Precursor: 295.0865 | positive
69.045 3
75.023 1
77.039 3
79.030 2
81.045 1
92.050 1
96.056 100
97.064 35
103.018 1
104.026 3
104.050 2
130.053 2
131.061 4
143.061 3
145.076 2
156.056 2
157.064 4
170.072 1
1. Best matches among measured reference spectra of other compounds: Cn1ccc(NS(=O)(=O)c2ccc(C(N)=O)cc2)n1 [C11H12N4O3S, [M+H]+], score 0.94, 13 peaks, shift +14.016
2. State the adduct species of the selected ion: [M+H]+
3. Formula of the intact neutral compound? C12H14N4O3S
4. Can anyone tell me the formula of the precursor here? C12H15N4O3S+
5. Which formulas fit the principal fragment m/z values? 96.056 C4H6N3+, 69.045 C3H5N2+
6. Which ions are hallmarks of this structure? 77.039 = phenyl
7. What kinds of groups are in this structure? amide, sulfonamide, benzene ring, pyrazole
8. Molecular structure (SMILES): CNC(=O)c1ccc(S(=O)(=O)Nc2ccn(C)n2)cc1
9. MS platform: Bruker timsTOF Pro 2
10. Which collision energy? 60 eV
11. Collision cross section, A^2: 171.5
